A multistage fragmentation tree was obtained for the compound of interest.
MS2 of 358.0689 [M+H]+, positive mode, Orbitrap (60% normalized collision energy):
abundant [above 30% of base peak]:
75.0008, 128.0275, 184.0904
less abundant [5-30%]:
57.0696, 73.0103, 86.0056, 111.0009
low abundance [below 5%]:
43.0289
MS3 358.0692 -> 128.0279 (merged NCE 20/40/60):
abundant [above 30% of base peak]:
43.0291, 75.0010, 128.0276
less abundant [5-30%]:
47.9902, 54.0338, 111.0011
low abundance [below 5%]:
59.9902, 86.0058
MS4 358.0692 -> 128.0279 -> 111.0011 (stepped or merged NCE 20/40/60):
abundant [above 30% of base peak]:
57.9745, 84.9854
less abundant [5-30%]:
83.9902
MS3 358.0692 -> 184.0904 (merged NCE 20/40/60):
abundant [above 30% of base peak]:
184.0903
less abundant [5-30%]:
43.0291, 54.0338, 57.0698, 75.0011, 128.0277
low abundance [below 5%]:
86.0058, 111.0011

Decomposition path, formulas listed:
C13H21BrN5S+ -(C9H15BrN2)-> C4H6N3S+ -(H3N)-> C4H3N2S+
C13H21BrN5S+ -(C5H7BrN2)-> C8H14N3S+
{"formula": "C13H20BrN5S", "smiles": "CCCCNc1nnc(CCn2nc(C)c(Br)c2C)s1"}
